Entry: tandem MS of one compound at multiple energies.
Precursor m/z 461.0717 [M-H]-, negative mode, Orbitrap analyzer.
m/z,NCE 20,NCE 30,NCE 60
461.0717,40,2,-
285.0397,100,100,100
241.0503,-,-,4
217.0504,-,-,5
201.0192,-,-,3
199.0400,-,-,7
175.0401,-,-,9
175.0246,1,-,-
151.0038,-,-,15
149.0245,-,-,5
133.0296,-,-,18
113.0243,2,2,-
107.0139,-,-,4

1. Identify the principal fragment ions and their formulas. 285.0397 C15H9O6-; 151.0038 C7H3O4-; 133.0296 C8H5O2-
2. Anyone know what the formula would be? C21H18O12
3. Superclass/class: Flavonoid glycosides
4. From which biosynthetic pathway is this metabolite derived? Shikimates and Phenylpropanoids; Flavonoids
5. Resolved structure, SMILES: O=C(O)C1OC(Oc2cc(-c3cc(=O)c4c(O)cc(O)cc4o3)ccc2O)C(O)C(O)C1O
6. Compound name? Luteolin 3'-o-glucuronide
